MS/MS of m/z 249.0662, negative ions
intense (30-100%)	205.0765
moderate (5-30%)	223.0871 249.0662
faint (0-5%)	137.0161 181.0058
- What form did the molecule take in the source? [M-H]-
- So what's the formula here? C15H10N2O2
- Which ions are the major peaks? 205.0765 C14H9N2-
- What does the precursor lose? CO2 (carbon dioxide) to 205.0765
- Structure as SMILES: O=C(O)c1cc(-c2cccnc2)nc2ccccc12
- MS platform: Orbitrap ID-X
- Collision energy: NCE 15
